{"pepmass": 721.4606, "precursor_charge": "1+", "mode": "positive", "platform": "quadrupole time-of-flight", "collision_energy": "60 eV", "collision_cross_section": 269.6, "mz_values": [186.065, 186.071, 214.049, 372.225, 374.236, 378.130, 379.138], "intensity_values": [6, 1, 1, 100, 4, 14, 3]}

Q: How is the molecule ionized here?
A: [2M+Na]+
Q: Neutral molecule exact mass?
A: 349.2365
Q: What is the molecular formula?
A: C19H31N3O3
Q: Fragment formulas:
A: 372.225 C19H31N3NaO3+, 186.065 C8H9N3NaO+
Q: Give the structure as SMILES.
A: CCC(OC1CCCC1)C(=O)N1CCCC(c2noc(C(C)C)n2)C1
